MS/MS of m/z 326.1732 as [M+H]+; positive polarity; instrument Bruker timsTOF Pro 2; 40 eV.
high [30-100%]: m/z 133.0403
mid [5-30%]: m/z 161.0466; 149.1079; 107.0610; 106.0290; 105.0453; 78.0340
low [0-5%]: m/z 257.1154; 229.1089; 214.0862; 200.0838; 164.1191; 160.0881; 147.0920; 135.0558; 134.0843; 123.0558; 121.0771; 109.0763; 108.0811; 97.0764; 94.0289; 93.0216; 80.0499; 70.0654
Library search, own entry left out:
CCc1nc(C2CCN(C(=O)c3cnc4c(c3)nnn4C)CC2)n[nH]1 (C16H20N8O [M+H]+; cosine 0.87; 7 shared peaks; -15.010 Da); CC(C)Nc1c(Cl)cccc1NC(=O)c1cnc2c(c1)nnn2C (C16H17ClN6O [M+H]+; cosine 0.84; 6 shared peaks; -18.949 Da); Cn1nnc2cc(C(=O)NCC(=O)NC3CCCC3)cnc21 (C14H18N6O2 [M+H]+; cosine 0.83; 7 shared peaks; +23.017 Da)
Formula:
C16H19N7O
Major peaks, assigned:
161.0466 C7H5N4O+; 133.0403 C7H5N2O+; 105.0453 C6H5N2+
Which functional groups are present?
amide, pyridine, pyrrolidine, pyrazole
Predicted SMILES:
Cc1n[nH]c(C)c1C1CCCN1C(=O)c1cnc2c(c1)nnn2C
